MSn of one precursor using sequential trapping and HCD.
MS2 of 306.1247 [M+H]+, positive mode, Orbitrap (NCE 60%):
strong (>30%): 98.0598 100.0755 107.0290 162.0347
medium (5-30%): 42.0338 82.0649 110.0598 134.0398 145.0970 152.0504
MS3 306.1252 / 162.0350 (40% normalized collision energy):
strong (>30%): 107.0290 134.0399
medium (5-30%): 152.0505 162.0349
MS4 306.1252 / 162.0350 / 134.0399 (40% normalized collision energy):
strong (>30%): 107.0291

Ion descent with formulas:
C15H17FN3O3+, minus C6H12N2O2 gives C9H5FNO+, minus CO gives C8H5FN+
{"formula": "C15H16FN3O3", "smiles": "NC(=O)C1(O)CCN(C(=O)c2cc3c(F)cccc3[nH]2)CC1"}
